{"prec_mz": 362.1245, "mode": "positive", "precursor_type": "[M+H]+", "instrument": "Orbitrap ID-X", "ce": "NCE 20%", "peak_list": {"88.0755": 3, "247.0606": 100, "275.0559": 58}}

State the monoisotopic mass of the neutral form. 361.1162
Possible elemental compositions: C11H25ClFN5OS2 (-0.2 ppm), C10H17FN9O3P (-1.0 ppm), C18H19NO7 (+3.0 ppm); 42 CHNOPSFCl formulas within 5 ppm
Suggest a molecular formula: C18H19NO7
Best-matching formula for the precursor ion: C18H20NO7+
Which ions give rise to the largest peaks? 275.0559 C14H11O6+; 247.0606 C13H11O5+
Which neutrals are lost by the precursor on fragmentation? C4H9NO (morpholine) to 275.0559
Q: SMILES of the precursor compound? COc1cc2c(C)c(CC(=O)N3CCOCC3)c(=O)oc2c(C=O)c1O
